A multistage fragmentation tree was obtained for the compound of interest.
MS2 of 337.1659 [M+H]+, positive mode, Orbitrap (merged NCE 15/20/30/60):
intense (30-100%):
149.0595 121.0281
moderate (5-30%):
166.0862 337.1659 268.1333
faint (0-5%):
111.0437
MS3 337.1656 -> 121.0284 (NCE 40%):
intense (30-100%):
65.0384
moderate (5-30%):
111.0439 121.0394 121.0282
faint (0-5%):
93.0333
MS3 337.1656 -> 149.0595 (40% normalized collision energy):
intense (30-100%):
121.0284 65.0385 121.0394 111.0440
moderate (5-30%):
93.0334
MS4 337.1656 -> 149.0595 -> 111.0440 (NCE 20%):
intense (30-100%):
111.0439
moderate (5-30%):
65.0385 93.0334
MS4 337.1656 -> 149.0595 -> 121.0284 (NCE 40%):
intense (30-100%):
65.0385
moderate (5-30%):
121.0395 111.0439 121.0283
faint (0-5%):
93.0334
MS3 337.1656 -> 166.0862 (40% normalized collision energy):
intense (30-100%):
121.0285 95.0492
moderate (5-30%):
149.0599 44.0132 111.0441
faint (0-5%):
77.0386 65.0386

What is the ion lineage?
C19H21N4O2+ -(C12H16N4)-> C7H5O2+
C19H21N4O2+ -(C10H12N4)-> C9H9O2+ -(C3H2)-> C6H7O2+
C19H21N4O2+ -(C10H12N4)-> C9H9O2+ -(C2H4)-> C7H5O2+
C19H21N4O2+ -(C10H9N3)-> C9H12NO2+
{"formula": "C19H20N4O2", "smiles": "O(CC)c1ccc(C(=O)NC(Cn2nccn2)c2ccccc2)cc1"}
